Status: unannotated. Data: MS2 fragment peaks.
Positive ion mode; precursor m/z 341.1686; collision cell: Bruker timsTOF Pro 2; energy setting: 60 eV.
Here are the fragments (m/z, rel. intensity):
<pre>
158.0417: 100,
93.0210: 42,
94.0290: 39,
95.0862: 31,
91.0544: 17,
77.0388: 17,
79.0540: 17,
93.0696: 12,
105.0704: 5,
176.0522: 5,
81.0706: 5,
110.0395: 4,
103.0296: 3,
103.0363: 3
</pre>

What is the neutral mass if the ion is [M+H]+? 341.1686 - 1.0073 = 340.1613 Da.
Accurate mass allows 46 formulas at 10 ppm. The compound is C17H22F2N2O3 (+4.3 ppm, 7 rings plus double bonds).
Consistent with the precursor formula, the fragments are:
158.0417 C7H6F2NO+, loss of C10H17NO2
105.0704 C8H9+, loss of C9H14F2N2O3
95.0862 C7H11+, loss of C10H12F2N2O3
94.0290 C5H4NO+, loss of C12H19F2NO2
93.0696 C7H9+, loss of C10H14F2N2O3
93.0210 C5H3NO+, loss of C12H20F2NO2
91.0544 C7H7+, loss of C10H16F2N2O3
79.0540 C6H7+, loss of C11H16F2N2O3
77.0388 C6H5+, loss of C11H18F2N2O3
Interpreted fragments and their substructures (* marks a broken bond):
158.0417 *c1cccc(OCC(F)F)n1
94.0290 *Oc1cccc(*)n1
93.0210 *Oc1cccc(*)n1
The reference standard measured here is 6-(2,2-difluoroethoxy)-N-{8-oxaspiro[4.5]decan-1-yl}pyridine-2-carboxamide, C17H22F2N2O3, O=C(NC1CCCC12CCOCC2)c1cccc(OCC(F)F)n1.
